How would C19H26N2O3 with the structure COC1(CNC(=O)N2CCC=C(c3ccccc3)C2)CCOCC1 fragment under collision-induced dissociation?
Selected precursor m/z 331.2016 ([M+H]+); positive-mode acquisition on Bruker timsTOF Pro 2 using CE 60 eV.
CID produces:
| m/z | rel. int. | ion |
|---|---|---|
| 186.0918 | 10 | C12H12NO+ |
| 168.0810 | 8 | C12H10N+ |
| 167.0734 | 15 | C12H9N+ |
| 145.0532 | 8 |  |
| 143.0809 | 14 | C6H11N2O2+ |
| 141.0704 | 11 | C11H9+ |
| 132.0814 | 8 | C9H10N+ |
| 131.0860 | 8 | C10H11+ |
| 128.0626 | 100 | C10H8+ |
| 127.0546 | 17 | C10H7+ |
| 115.0546 | 27 | C9H7+ |
| 91.0547 | 23 |  |
CCS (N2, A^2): 186.1
